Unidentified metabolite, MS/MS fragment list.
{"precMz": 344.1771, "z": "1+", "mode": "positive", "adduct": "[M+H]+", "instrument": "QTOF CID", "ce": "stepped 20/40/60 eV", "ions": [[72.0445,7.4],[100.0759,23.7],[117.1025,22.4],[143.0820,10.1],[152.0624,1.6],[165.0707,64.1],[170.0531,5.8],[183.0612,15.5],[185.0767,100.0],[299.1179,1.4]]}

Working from [M+H]+: M = 344.1771 - 1.0073 = 343.1698 Da.
There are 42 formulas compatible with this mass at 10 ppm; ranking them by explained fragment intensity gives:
C19H22FN3O2 +0.6 ppm, 99%
C10H24F2N7O2P +0.3 ppm, 97%
C12H19F2N9O +5.1 ppm, 96%
Rather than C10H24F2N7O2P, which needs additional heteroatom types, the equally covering C19H22FN3O2 is selected (+0.6 ppm, RDBE 10).
Major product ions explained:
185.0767 C13H10F+, loss of C6H13N3O2
183.0612 C13H8F+, loss of C6H15N3O2
143.0820 C6H11N2O2+, loss of C13H12FN
117.1025 C5H13N2O+, loss of C14H10FNO
100.0759 C5H10NO+, loss of C14H13FN2O
72.0445 C3H6NO+, loss of C16H17FN2O
Fragment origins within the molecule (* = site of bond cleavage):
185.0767 *C(c1ccccc1)c1cccc(F)c1
183.0612 *C(c1ccccc1)c1cccc(F)c1
143.0820 *C(=O)NCCC(=O)N(C)C
117.1025 *NCCC(=O)N(C)C
The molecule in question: 3-({[(3-fluorophenyl)(phenyl)methyl]carbamoyl}amino)-N,N-dimethylpropanamide (C19H22FN3O2), SMILES c1(C(NC(=O)NCCC(=O)N(C)C)c2cccc(F)c2)ccccc1.
